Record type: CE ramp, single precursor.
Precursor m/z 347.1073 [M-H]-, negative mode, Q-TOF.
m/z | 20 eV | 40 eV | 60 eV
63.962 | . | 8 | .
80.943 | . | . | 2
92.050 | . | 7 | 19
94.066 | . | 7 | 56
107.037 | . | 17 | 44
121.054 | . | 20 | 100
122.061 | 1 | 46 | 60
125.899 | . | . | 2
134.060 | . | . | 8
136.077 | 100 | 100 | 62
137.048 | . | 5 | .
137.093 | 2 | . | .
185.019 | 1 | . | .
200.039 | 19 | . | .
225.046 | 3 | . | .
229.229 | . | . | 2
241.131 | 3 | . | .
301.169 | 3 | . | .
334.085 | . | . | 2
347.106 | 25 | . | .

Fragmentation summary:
200.039 C8H10NO3S-; 122.061 C7H8NO-; 121.054 C7H7NO-; 107.037 C6H5NO-; 94.066 C6H8N-; 92.050 C6H6N-
Empirical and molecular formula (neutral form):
C17H20N2O4S
Proposed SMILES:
Cn1ccc(CS(=O)(=O)CC(=O)NCCc2ccccc2)cc1=O
